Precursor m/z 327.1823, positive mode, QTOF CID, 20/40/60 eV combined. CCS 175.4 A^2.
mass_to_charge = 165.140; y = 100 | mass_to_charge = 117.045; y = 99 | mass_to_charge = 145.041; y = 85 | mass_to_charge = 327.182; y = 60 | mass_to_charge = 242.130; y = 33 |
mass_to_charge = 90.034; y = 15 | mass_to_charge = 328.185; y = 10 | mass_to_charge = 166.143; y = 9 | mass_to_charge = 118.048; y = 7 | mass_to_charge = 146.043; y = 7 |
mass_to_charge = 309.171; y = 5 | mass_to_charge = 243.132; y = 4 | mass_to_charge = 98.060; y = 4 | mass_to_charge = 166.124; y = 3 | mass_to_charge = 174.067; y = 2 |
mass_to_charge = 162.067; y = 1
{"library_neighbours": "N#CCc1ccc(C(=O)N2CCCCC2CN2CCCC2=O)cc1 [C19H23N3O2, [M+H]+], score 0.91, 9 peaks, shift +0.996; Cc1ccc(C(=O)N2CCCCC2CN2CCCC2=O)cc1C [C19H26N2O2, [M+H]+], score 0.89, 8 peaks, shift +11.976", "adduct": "[M+H]+", "neutral_mass": "326.1743", "formula": "C18H22N4O2", "fragments": "309.171 C18H21N4O+, 242.130 C14H16N3O+, 165.140 C10H17N2+, 145.041 C8H5N2O+, 117.045 C7H5N2+, 98.060 C5H8NO+, 90.034 C6H4N+", "groups": "amide; lactam; piperidine; pyrimidine", "smiles": "O=C1CCCN1CC1CCCCN1C(=O)c1cc2cccn2cn1", "name": "1-[(1-{pyrrolo[1,2-c]pyrimidine-3-carbonyl}piperidin-2-yl)methyl]pyrrolidin-2-one"}
